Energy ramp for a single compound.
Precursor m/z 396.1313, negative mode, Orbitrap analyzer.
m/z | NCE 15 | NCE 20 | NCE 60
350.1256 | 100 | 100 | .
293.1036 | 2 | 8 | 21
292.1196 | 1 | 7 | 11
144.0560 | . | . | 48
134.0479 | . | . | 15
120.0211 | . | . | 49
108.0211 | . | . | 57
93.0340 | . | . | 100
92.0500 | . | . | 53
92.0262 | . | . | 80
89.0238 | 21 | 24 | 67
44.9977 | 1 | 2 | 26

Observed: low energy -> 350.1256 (C18H16N5O3-) base peak; high energy -> 93.0340 (C6H5O-) base peak.
Adduct	[M+HCOO]-
Formula	C18H17N5O3
Smiles	NC(=O)COc1ccc(C(=O)NCc2ccnc(-n3ccnc3)c2)cc1
